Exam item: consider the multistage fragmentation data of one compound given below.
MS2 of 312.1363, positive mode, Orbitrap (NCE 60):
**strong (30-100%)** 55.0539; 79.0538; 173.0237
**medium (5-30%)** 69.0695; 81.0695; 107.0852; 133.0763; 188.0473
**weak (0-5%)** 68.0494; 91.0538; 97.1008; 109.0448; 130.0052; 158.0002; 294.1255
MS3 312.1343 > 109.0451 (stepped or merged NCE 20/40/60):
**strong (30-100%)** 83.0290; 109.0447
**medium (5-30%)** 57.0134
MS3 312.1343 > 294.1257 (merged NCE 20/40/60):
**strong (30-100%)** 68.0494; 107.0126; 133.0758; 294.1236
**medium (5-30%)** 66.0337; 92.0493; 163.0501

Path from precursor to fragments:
C16H23ClNO3+ -(H2O)-> C16H21ClNO2+
{"adduct": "[M+H]+", "formula": "C16H22ClNO3", "smiles": "COc1cc(NC(=O)CCC2CCCC2)c(OC)cc1Cl"}
